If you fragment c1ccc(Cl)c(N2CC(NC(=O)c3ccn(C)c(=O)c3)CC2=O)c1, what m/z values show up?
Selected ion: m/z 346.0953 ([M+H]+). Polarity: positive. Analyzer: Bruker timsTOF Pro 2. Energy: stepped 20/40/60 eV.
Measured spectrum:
|peak_mz|rel. int.|annotation|
|---:|---:|---:|
|111.000|5|C6H4Cl+|
|130.066|22|C9H8N+|
|138.011|16|C7H5ClN+|
|153.066|12|C7H9N2O2+|
|166.042|9|C9H9ClN+|
|194.037|100|C10H9ClNO+|
|346.096|9|C17H17ClN3O3+|
CCS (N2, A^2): 184.2
